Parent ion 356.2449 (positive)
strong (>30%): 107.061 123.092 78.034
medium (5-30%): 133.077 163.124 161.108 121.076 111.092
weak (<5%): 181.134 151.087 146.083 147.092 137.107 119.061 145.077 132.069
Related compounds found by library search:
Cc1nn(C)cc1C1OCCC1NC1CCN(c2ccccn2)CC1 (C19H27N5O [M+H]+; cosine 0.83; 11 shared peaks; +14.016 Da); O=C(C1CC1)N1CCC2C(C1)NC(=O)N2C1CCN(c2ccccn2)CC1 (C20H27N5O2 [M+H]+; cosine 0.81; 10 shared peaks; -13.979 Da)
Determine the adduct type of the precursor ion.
[M+H]+
What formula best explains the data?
C20H29N5O
Q: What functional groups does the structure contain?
secondary amine, pyridine, piperidine, pyrazole
Structure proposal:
Cc1nn(C)c(C)c1C1OCCC1NC1CCN(c2ccccn2)CC1
Exam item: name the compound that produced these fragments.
1-(pyridin-2-yl)-N-[(2R,3S)-2-(1,3,5-trimethyl-1H-pyrazol-4-yl)oxolan-3-yl]piperidin-4-amine
MS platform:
Bruker timsTOF Pro 2
CE:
60 eV
Collision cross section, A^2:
177.2
